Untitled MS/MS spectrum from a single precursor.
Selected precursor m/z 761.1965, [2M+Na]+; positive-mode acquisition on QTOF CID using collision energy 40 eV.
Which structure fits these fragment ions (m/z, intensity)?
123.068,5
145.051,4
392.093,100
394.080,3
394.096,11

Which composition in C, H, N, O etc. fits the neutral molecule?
C20H19NO4S
What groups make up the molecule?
methoxy, aniline nitrogen, sulfonamide, benzene ring
Compound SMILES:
c1cccc(NS(=O)(=O)c2ccc(-c3ccc(OC)cc3)cc2)c1OC
